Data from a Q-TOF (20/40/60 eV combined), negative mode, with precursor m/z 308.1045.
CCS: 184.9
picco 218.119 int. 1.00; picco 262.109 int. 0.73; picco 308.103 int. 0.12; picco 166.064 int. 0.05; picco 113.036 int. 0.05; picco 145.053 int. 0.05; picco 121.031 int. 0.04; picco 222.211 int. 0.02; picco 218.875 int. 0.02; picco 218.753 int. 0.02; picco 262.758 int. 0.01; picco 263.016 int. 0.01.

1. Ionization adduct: [M-H]-
2. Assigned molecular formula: C17H15N3O3
3. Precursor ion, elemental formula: C17H14N3O3-
4. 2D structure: CNC(=O)CNC(=O)c1cc(-c2ccco2)nc2ccccc12
